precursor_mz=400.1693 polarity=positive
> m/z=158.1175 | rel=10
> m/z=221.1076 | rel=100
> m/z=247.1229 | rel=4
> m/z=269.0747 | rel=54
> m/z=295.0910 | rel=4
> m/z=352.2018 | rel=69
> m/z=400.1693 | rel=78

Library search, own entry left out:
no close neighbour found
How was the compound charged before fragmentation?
[M+H]+
Formula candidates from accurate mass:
C21H25N3O3S (+0.9 ppm), C10H25ClF3N7O4 (+2.9 ppm), C18H23F6NO2 (-3.2 ppm), C15H28Cl2FN5O2 (+4.0 ppm); 55 CHNOPSFCl formulas within 5 ppm
Empirical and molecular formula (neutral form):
C21H25N3O3S
Identify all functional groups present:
alcohol; tertiary amine; benzene ring; piperazine
Structure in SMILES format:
[O-][S+]1c2ccccc2N=C(N2CCN(CCOCCO)CC2)c2ccccc21
Annotated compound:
Quetiapine Sulfoxide
Which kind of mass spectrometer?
Orbitrap ID-X
Collision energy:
20% (normalized)
